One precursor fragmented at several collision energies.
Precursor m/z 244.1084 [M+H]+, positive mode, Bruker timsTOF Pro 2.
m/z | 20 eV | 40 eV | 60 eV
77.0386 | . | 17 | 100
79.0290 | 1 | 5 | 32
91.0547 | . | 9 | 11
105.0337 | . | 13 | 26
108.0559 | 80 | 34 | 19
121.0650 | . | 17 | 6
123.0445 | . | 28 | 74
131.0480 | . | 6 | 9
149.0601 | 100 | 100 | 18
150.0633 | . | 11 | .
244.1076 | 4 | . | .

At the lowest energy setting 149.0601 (C9H9O2+) is the base peak; at the highest, 77.0386 (C6H5+) is.
{"fragments": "149.0601 C9H9O2+; 123.0445 C7H7O2+; 121.0650 C8H9O+; 108.0559 C5H6N3+; 105.0337 C7H5O+; 91.0547 C7H7+; 79.0290 C4H3N2+; 77.0386 C6H5+", "formula": "C13H13N3O2", "smiles": "c1cnc(NCc2ccc3c(c2)OCCO3)nc1"}
